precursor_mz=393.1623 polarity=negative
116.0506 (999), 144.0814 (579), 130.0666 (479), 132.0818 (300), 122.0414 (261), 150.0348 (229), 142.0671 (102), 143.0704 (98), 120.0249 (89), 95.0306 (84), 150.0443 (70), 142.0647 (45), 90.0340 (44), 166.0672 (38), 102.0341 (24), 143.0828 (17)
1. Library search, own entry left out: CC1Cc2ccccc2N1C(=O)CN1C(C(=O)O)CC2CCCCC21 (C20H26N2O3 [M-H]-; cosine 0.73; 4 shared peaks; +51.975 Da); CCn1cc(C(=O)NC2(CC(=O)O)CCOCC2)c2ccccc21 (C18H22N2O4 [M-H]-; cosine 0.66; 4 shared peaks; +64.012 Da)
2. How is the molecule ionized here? [M-H]-
3. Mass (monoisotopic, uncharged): 394.1693
4. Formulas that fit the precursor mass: C23H23FN2O3 (+0.8 ppm), C16H20F2N8O2 (+4.7 ppm), C14H27ClN6O5 (-9.1 ppm); 112 CHNOPSFCl formulas within 10 ppm
5. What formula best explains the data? C23H23FN2O3
6. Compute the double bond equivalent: 13
7. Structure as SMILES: o1ccc(CN2c3ccccc3CC2C)c1C(=O)NCc1ccc(F)c(CO)c1
8. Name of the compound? N-{[4-fluoro-3-(hydroxymethyl)phenyl]methyl}-3-[(2-methyl-2,3-dihydro-1H-indol-1-yl)methyl]furan-2-carboxamide
9. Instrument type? Bruker timsTOF Pro 2
10. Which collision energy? 60 eV
11. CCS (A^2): 200.5
